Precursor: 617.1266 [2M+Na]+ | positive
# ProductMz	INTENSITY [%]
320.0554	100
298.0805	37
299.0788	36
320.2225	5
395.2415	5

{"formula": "C14H11N5OS", "rdbe": "12", "instrument": "Bruker timsTOF Pro 2", "collision_energy": "40 eV", "ccs": "291.9"}
